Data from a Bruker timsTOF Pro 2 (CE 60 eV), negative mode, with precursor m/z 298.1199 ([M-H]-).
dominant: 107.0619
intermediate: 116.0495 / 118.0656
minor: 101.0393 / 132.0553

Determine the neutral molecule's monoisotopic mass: 299.1270
Formula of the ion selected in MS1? C16H16N3O3-
For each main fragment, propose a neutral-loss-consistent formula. 118.0656 C8H8N-, 116.0495 C8H6N-, 107.0619 C6H7N2-
m/z 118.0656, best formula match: C8H8N-
The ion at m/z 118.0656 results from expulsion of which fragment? C8H8N2O3
So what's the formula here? C16H17N3O3
Ring/double-bond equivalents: 10
Can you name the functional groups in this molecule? carboxylic acid; amide; benzene ring; pyrimidine
Which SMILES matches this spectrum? Cc1ncc(C(=O)NC(Cc2ccccc2)C(=O)O)c(C)n1
